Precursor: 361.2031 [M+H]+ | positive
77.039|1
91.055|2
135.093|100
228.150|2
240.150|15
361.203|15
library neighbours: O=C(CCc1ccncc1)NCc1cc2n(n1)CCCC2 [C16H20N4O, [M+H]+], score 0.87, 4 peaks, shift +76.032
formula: C22H24N4O
fragments: 240.150 C15H18N3+, 135.093 C8H11N2+
smiles: O=C(Nc1ccccc1)C(NCc1cc2n(n1)CCCC2)c1ccccc1
instrument: Bruker timsTOF Pro 2
collision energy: 20/40/60 eV combined
ccs: 194.7
